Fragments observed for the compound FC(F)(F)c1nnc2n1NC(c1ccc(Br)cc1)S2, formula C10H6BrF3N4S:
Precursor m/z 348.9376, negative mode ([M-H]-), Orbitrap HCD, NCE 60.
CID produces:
136.012;100.0|167.983;83.2|57.975;40.4|138.970;34.0|68.995;21.8|119.971;12.1|66.009;9.5|166.976;7.9.
